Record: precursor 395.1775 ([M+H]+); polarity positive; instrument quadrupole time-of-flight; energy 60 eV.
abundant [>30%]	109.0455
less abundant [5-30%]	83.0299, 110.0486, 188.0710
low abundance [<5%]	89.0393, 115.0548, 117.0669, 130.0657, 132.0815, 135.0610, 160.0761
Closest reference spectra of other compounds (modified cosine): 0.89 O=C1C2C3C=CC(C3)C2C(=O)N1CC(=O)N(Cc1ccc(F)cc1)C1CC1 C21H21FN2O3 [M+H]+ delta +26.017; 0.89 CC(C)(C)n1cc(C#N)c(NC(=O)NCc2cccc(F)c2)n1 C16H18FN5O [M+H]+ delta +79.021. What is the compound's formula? C23H23FN2O3. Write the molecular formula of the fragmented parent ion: C23H24FN2O3+. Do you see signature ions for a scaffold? 109.0455 = fluorobenzyl. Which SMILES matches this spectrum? COc1cccc2c(=O)c(C)c(C(=O)NC(c3ccc(F)cc3)C3CCC3)[nH]c12. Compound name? N-[cyclobutyl(4-fluorophenyl)methyl]-8-methoxy-3-methyl-4-oxo-1,4-dihydroquinoline-2-carboxamide.
